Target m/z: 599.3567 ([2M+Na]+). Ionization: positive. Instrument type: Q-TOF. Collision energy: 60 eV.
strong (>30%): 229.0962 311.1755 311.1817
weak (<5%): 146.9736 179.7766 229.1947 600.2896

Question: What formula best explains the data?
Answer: C17H24N2O2
Question: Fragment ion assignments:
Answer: 229.0962 C13H13N2O2+
Question: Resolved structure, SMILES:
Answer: NC1CCN(C(=O)c2ccccc2OC2CCCCC2)C1
Question: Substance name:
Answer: (3R)-1-[2-(cyclohexyloxy)benzoyl]pyrrolidin-3-amine
